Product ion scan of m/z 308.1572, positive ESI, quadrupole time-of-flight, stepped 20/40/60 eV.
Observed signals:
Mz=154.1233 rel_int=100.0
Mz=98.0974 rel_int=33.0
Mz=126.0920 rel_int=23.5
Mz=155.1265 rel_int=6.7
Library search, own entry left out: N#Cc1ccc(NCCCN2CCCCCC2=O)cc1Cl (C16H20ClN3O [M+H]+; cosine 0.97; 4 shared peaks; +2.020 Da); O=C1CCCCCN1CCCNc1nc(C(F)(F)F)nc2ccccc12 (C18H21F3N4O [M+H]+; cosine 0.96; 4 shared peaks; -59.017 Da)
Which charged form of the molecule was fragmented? [M+H]+
Anyone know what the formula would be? C16H19F2N3O
Which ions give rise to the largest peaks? 154.1233 C9H16NO+, 126.0920 C7H12NO+, 98.0974 C6H12N+
In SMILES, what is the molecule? N#Cc1cc(F)c(NCCCN2CCCCCC2=O)c(F)c1
